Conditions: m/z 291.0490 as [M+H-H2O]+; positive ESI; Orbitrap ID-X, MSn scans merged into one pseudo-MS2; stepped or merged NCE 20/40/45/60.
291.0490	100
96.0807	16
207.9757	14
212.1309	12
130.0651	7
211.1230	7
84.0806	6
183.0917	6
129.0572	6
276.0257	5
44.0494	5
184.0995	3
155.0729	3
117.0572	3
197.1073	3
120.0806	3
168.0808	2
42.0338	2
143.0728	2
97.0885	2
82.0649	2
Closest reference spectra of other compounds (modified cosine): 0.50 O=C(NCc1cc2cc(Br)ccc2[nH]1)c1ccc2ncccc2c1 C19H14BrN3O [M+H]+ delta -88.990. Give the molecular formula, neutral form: C14H17BrN2O. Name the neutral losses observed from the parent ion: Br (a bromine radical) to 212.1309, BrH (hydrogen bromide) to 211.1230. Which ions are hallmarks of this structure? 130.0651 = indolylmethyl (quinolinium). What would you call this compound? (S)-(5-bromo-1H-indol-3-yl)((R)-1-methylpyrrolidin-2-yl)methanol. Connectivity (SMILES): C1CCC(C(O)c2c[nH]c3ccc(Br)cc23)N1C.
